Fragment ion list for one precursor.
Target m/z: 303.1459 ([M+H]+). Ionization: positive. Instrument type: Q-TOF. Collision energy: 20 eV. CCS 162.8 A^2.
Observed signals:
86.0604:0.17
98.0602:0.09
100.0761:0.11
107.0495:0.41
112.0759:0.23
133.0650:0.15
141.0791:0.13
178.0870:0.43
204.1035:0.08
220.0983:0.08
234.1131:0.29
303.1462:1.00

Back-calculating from [M+H]+, 303.1459 - 1.0073 yields a neutral mass of 302.1386 Da.
Considering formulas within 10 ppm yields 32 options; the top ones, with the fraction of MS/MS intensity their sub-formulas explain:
C12H19FN4O4 -1.4 ppm, 100%
C15H18N4O3 +2.4 ppm, 100%
C9H19N8O2P +5.8 ppm, 100%
Fragment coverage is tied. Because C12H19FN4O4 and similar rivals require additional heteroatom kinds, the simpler C15H18N4O3 is chosen (+2.4 ppm; RDBE 9).
Can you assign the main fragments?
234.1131 C13H16NO3+, loss of C2H3N3
220.0983 C12H14NO3+, loss of C3H5N3
204.1035 C12H14NO2+, loss of C3H5N3O
178.0870 C10H12NO2+, loss of C5H7N3O
112.0759 C6H10NO+, loss of C9H9N3O2
107.0495 C7H7O+, loss of C8H12N4O2
100.0761 C5H10NO+, loss of C10H9N3O2; methylene-morpholinium
98.0602 C5H8NO+, loss of C10H11N3O2
86.0604 C4H8NO+, loss of C11H11N3O2
Everything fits O=C(COc1ccccc1)N1CCOC(Cn2ccnn2)C1, a C15H18N4O3 molecule.
